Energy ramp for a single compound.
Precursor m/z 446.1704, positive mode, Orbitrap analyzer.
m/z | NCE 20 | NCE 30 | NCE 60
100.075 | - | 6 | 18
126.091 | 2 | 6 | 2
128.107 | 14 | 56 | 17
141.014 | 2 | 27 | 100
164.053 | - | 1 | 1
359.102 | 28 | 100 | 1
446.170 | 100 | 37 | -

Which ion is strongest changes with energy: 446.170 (C23H26F2N3O2S+) at the low end, 141.014 (C7H3F2O+) at the high end.
Q: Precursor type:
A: [M+H]+
Q: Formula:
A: C23H25F2N3O2S
Q: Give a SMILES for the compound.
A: Cc1ccc(C)c2sc(N(CCCN3CCOCC3)C(=O)c3ccc(F)cc3F)nc12
